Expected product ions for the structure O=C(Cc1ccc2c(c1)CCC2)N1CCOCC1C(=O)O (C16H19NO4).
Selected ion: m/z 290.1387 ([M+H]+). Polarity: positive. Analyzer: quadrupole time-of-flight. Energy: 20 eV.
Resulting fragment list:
ABUNDANT, > 30 %: 132.066 [C5H10NO3+],131.086 [C10H11+]. LESS ABUNDANT, 5–30 %: 86.060 [C4H8NO+],290.139 [C16H20NO4+]. LOW ABUNDANCE, ≤ 5 %: 244.134 [C15H18NO2+].
Ion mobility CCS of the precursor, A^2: 169.6
